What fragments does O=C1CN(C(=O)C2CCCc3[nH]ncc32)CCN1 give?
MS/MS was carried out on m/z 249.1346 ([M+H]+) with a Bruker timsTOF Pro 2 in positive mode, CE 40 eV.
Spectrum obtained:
77.038: 0.02
80.050: 0.02
81.045: 0.03
94.065: 0.09
95.073: 0.04
121.076: 1.00
192.113: 0.05
CCS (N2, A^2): 162.2
